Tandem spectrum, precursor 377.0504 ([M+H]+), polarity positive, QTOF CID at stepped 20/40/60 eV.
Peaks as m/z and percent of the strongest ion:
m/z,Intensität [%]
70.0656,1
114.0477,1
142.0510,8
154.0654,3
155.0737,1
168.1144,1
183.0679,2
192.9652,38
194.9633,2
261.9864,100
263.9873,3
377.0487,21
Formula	C17H17BrN2O3
Smiles	Cn1c(C(=O)N2CCC(C(=O)O)C2)ccc1-c1ccc(Br)cc1
